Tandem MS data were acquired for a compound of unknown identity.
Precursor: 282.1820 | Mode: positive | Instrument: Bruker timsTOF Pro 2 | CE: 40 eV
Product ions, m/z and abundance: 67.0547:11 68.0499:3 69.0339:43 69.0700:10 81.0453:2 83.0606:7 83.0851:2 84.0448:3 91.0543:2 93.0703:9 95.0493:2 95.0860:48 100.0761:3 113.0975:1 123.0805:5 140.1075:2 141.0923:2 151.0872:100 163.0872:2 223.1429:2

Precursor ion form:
[M+H]+
What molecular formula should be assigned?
C14H23N3O3
Which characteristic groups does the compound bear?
amide
Report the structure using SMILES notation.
CC(=O)NC(C)(C)c1noc(C2CCOC2C(C)C)n1
